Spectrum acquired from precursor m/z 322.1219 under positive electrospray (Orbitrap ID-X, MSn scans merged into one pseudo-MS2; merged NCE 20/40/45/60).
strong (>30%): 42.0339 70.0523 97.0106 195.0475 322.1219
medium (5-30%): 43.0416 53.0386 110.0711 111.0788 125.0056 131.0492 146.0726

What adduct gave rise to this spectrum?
[M+H]+
MolecularFormula:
C15H19N3O3S
Functional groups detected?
sulfonamide, benzene ring, pyrazole
Annotated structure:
Cc1n[nH]c(C)c1NS(=O)(=O)c1ccc2c(c1)CC(C)(C)O2
